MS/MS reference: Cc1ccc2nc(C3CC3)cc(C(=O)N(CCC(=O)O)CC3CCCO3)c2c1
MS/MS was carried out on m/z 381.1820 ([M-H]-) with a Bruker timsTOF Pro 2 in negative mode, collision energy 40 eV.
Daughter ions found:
{"Mz": [182.0968, 309.1638, 310.1607],
 "I": [100, 17, 3]}
CCS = 206.8
